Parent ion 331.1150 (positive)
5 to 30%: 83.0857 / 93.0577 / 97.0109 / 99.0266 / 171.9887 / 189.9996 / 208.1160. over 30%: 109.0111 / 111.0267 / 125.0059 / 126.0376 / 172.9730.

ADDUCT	[M+H]+
CANDIDATE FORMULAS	C11H23O9P (-0.7 ppm), C14H22N2O3S2 (+1.6 ppm), C9H17F3N6O2S (-2.6 ppm); 70 CHNOPSFCl formulas within 10 ppm
FORMULA	C14H22N2O3S2
SMILES	CC(=O)NCCc1ccc(S(=O)(=O)NCC2CCCC2)s1
INSTRUMENT	Bruker timsTOF Pro 2
COLLISION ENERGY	40 eV
CCS	171.8
